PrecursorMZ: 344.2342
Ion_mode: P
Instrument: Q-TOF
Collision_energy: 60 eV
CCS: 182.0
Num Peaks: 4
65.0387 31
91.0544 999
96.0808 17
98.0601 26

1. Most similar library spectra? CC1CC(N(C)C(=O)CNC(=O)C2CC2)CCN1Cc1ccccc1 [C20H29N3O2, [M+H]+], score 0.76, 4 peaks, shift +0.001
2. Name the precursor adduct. [M+H]+
3. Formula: C20H29N3O2
4. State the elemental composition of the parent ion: C20H30N3O2+
5. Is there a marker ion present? 91.0544 = benzyl/tropylium
6. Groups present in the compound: amide, lactam, tertiary amine, benzene ring, piperidine
7. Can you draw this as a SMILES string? CN(CC1CCCCN1Cc1ccccc1)C(=O)C1CCCC(=O)N1
